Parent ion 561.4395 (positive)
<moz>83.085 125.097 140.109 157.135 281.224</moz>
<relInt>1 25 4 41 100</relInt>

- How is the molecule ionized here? [2M+H]+
- Give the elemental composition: C16H28N2O2
- Peak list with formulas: 281.224 C16H29N2O2+, 157.135 C8H17N2O+, 125.097 C8H13O+
- Proposed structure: CC1(C)C(C(=O)N2CCCC(CC(N)=O)CC2)C1(C)C
- Which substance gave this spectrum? 2-[1-(2,2,3,3-tetramethylcyclopropanecarbonyl)azepan-4-yl]acetamide
- Which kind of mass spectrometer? Bruker timsTOF Pro 2
- Which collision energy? 20/40/60 eV combined
- CCS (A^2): 229.4
